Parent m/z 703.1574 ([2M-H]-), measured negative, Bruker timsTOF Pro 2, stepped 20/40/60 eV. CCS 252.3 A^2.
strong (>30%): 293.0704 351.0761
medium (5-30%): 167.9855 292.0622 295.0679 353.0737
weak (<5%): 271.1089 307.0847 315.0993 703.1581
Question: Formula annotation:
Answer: C16H17ClN2O5
Question: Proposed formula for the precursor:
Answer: C32H33Cl2N4O10-
Question: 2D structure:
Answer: Cc1noc(C)c1C(C)C(=O)Nc1ccc(OCC(=O)O)c(Cl)c1
